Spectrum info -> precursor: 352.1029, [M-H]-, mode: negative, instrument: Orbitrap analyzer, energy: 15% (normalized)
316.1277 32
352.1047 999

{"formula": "C15H14F3N5O2", "precursor_ion": "C15H13F3N5O2-"}
